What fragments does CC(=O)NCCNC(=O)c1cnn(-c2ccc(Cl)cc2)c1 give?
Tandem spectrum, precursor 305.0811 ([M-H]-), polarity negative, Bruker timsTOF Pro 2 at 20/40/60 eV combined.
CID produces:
177.0226 100 = C9H6ClN2-
305.0819 29 = C14H14ClN4O2-
126.0121 26
150.0115 17
Collision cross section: 177.1
